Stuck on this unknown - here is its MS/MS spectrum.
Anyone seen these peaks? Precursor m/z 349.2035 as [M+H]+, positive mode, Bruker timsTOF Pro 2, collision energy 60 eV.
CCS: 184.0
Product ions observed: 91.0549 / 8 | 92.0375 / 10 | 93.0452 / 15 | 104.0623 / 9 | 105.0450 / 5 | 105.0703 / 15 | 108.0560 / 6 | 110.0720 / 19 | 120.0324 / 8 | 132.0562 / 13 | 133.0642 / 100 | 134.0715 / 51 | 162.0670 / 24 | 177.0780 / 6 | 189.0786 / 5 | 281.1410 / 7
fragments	162.0670 C8H8N3O+, 134.0715 C7H8N3+, 133.0642 C9H9O+, 132.0562 C7H6N3+, 105.0703 C8H9+
diagnostic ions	91.0549 = benzyl/tropylium
formula	C21H24N4O
rdbe	12
groups	amide; benzene ring; pyridine
smiles	Cc1nnc2ccc(C(=O)N(CCc3ccccc3)C3CCCC3)cn12
